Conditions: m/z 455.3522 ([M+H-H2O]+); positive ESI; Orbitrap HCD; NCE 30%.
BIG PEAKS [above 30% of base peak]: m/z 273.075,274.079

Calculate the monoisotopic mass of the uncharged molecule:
472.3553
Formulas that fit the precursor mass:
C30H48O4 (+0.5 ppm), C31H44N4 (-2.3 ppm), C31H49FS (+3.4 ppm); 17 CHNOPSFCl formulas within 5 ppm
Based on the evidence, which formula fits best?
C30H48O4
Compound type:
Lipids and lipid-like molecules / Prenol lipids
Natural-product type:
Terpenoids; Triterpenoids
Structure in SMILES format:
CC1(C)CCC2(CO)C(=C3C=CC4C5(C)CCC(O)C(C)(CO)C5CCC4(C)C3(C)CC2O)C1
Compound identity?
Saikogenin A
Natural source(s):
Bupleurum falcatum
